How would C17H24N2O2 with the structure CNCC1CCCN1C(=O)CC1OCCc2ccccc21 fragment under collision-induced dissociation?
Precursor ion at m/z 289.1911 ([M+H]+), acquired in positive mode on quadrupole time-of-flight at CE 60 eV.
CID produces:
major (30-100%):
77.040 [C6H5+] 79.055 [C6H7+] 103.055 [C8H7+] 105.071 [C8H9+] 115.055 [C9H7+] 133.066 [C9H9O+]
moderate (5-30%):
84.082 [C5H10N+] 91.056 [C7H7+] 128.063 [C10H8+] 129.070 [C10H9+]
minor (0-5%):
117.070 [C9H9+] 127.055 [C10H7+]
